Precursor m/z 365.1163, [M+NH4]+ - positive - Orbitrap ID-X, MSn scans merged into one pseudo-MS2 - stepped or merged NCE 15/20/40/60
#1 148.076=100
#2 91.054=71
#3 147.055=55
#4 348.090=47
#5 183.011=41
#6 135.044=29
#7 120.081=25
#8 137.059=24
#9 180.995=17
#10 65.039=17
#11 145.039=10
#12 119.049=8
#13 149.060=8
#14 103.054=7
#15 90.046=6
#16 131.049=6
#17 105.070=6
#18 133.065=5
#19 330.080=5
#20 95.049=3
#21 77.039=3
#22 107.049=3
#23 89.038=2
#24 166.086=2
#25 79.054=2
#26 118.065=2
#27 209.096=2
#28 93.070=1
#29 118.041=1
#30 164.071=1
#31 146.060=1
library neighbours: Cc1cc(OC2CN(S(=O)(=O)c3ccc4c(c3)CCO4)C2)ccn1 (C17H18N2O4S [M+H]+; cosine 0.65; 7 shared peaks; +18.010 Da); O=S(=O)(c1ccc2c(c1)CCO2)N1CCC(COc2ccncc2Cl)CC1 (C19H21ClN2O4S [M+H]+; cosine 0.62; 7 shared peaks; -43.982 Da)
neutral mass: 347.0827
candidate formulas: C17H17NO5S (-0.8 ppm), C14H18FNO6S (-4.1 ppm), C9H16ClF2N5O5 (+4.8 ppm); 44 CHNOPSFCl formulas within 5 ppm
formula: C17H17NO5S
fragments: 348.090 C17H18NO5S+, 183.011 C8H7O3S+, 180.995 C8H5O3S+, 148.076 C9H10NO+, 137.059 C8H9O2+, 135.044 C8H7O2+, 120.081 C8H10N+, 91.054 C7H7+
neutral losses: H3N (ammonia from the adduct) to 348.090
smiles: S(=O)(=O)(NCCc1cccc(C(=O)O)c1)c1ccc2c(c1)CCO2
